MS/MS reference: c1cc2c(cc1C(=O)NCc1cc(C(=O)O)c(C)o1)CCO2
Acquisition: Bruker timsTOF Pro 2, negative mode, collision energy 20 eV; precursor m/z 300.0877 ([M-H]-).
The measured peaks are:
major, >30%: m/z 256.0980 [C15H14NO3-]
moderate, 5-30%: m/z 300.0887 [C16H14NO5-]	227.0591 [C13H9NO3-]	200.0734 [C12H10NO2-]	162.0570 [C9H8NO2-]	241.0748 [C14H11NO3-]	228.1031 [C14H14NO2-]	212.1081 [C14H14NO-]
minor, <5%: m/z 238.0872 [C15H12NO2-]	184.0408	175.0767
Collision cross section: 184.7
